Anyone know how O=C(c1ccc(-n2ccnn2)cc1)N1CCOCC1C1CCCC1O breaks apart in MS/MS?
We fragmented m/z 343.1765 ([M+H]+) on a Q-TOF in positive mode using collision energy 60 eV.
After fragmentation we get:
| m/z | 相対強度 |
| ---: | ---: |
| 89.0388 | 1000 |
| 116.0496 | 899 |
| 144.0447 | 649 |
| 104.0260 | 629 |
| 75.0230 | 330 |
| 76.0308 | 142 |
| 147.0677 | 108 |
| 74.0153 | 36 |
Collision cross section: 184.1
